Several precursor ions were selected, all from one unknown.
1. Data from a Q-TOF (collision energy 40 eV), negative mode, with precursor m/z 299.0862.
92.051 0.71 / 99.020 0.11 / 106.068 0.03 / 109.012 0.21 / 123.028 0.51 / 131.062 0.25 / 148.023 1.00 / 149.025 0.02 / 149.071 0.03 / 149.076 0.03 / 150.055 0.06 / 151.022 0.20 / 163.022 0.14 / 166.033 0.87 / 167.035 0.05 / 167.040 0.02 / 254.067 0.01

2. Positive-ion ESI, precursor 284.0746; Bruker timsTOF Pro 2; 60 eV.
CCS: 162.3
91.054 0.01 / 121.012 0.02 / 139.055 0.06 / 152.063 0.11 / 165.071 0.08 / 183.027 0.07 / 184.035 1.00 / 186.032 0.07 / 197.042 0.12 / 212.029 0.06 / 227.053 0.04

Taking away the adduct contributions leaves 300.0935 from 299.0862 as [M-H]-, 300.0939 from 284.0746 as [M+H-NH3]+.
Formula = C16H16N2O2S
Fragments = from the [M+H-NH3]+ precursor, 227.053 C14H11OS+; 212.029 C13H8OS+; 197.042 C13H9S+; 184.035 C12H8S+; 183.027 C12H7S+
Smiles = c1cc(C(=O)NCC(N)=O)c(Sc2ccccc2)cc1C
Name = 2-{[4-methyl-2-(phenylsulfanyl)phenyl]formamido}acetamide
